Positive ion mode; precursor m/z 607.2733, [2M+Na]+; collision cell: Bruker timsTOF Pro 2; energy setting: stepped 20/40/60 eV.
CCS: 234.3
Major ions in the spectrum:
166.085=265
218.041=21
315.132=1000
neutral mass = 292.1423
formula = C15H20N2O4
fragments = 315.132 C15H20N2NaO4+; 166.085 C7H13NNaO2+
smiles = CN(C)CC1(C(=O)N2CCc3occc3C2C(=O)O)CC1
name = 5-{1-[(dimethylamino)methyl]cyclopropanecarbonyl}-4H,5H,6H,7H-furo[3,2-c]pyridine-4-carboxylic acid
